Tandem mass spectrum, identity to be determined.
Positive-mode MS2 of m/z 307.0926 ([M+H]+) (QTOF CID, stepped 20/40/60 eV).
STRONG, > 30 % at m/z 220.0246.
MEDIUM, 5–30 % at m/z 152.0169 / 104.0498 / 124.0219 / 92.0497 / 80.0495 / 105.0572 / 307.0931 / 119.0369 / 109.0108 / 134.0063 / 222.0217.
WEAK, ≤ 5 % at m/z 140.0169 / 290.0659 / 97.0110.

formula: C12H16F2N2O3S
smiles: CC(C)(CNc1ccccc1S(=O)(=O)C(F)F)C(N)=O
